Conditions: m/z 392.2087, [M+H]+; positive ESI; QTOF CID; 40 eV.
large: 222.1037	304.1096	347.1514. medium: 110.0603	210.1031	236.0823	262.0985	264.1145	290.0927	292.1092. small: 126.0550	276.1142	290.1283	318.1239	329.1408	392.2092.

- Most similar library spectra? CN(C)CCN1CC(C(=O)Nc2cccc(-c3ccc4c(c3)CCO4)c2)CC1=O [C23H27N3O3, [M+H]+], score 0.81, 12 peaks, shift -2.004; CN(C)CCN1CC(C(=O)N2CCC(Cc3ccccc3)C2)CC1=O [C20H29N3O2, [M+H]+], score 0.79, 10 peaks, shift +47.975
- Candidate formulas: C22H25N5O2 (+1.5 ppm), C17H25F4N5O (+4.9 ppm), C15H30FN7S2 (+6.7 ppm), C27H25N3 (-8.8 ppm), C15H32ClF2N3O4 (-9.0 ppm); 64 CHNOPSFCl formulas within 10 ppm
- Molecular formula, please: C22H25N5O2
- Losses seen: C2H7N (dimethylamine or ethylamine) to 347.1514
- Top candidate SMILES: CN(C)CCN1CC(C(=O)Nc2cccc(-c3nc4ccccc4[nH]3)c2)CC1=O
